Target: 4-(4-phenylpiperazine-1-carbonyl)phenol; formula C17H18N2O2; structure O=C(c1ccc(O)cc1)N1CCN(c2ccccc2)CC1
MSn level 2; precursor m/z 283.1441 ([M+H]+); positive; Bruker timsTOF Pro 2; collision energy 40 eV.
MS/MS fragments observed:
mz 65.0386 intens 28,
mz 93.0336 intens 205,
mz 120.0811 intens 172,
mz 121.0290 intens 999,
mz 163.1238 intens 175
Collision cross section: 169.2
